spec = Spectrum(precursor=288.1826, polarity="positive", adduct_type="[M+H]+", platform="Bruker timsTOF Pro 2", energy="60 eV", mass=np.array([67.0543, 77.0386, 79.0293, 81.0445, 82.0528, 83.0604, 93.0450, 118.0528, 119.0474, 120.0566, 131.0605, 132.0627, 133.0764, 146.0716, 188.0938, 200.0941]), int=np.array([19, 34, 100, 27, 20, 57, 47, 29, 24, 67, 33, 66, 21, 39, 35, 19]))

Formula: C15H21N5O
Smiles: Cc1ccn(-c2ccc(N3CCCC(CCO)C3)nn2)n1
